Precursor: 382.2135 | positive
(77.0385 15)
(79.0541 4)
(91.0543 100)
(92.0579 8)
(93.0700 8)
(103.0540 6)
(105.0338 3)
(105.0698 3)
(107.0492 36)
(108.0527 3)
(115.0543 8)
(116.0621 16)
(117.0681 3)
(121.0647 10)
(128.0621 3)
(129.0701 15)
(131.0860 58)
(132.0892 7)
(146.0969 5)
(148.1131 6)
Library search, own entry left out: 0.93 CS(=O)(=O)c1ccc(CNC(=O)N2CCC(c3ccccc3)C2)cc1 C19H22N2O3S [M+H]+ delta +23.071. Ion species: [M+H]+. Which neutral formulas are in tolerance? C17H30F3N3OS (+0.1 ppm), C22H27N3O3 (+2.6 ppm), C19H31ClF3NO (+4.2 ppm), C16H32ClN3O5 (+8.3 ppm); 49 CHNOPSFCl formulas within 10 ppm. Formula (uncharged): C22H27N3O3. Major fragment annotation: 131.0860 C10H11+, 129.0701 C10H9+, 121.0647 C8H9O+, 116.0621 C9H8+, 115.0543 C9H7+, 107.0492 C7H7O+, 91.0543 C7H7+, 77.0385 C6H5+. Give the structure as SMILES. CCNC(=O)COc1cccc(CNC(=O)N2CCC(c3ccccc3)C2)c1. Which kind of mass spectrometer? Bruker timsTOF Pro 2. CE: 60 eV. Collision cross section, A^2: 189.2.
